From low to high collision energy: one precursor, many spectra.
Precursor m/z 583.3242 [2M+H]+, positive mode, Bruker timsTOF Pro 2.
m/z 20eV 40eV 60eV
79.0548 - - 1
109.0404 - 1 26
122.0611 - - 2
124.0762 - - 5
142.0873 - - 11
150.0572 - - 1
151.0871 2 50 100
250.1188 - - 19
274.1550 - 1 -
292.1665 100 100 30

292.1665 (C15H22N3O3+) dominates at low energy and 151.0871 (C8H11N2O+) at high energy.
1. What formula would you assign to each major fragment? 292.1665 C15H22N3O3+, 250.1188 C12H16N3O3+, 151.0871 C8H11N2O+, 142.0873 C7H12NO2+, 109.0404 C5H5N2O+
2. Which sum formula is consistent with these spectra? C15H21N3O3
3. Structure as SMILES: Cc1nn(C(C)C)cc1C(=O)N1C2CCC1C(C(=O)O)C2
4. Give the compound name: 7-[3-methyl-1-(propan-2-yl)-1H-pyrazole-4-carbonyl]-7-azabicyclo[2.2.1]heptane-2-carboxylic acid
